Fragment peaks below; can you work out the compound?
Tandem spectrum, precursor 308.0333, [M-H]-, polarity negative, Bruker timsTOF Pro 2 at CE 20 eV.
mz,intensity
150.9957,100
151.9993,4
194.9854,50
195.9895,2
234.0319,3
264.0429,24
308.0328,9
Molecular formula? C14H12ClNO5. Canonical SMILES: O=C(O)C1COCCN1C(=O)c1cc2cc(Cl)ccc2o1.
